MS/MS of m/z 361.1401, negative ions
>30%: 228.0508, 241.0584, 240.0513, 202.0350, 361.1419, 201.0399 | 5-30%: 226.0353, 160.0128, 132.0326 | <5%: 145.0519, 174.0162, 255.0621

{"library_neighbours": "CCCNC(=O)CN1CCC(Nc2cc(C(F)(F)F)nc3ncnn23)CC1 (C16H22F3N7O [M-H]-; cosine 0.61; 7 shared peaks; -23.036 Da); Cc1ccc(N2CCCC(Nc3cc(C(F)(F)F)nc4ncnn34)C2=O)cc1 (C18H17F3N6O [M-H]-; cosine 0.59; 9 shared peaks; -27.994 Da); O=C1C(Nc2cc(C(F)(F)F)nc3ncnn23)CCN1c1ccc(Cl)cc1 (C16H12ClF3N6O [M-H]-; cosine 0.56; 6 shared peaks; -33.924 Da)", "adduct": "[M-H]-", "formula": "C17H17F3N6", "rdbe": "11", "smiles": "c1ccc(C2C(Nc3cc(C(F)(F)F)nc4ncnn34)CCN2C)cc1", "instrument": "Bruker timsTOF Pro 2", "collision_energy": "40 eV", "ccs": "184.1"}
